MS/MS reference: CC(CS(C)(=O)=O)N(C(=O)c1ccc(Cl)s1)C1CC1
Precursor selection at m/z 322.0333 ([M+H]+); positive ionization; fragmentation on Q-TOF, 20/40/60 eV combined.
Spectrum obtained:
72.9840 : 108
116.9565 : 65 <C4H2ClS+>
144.9516 : 1000 <C5H2ClOS+>
322.0335 : 43 <C12H17ClNO3S2+>
CCS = 162.3
